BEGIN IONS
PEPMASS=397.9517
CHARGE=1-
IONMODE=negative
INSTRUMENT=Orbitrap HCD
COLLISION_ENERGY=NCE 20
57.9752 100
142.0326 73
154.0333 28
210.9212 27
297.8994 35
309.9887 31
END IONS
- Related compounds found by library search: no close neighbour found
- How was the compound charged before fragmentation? [M-H]-
- Formula: C15H14BrNO3S2
- Name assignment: BH3I-1
- Enter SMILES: c1(Br)ccc(C=C2SC(=S)N(C(C(=O)O)C(C)C)C2=O)cc1
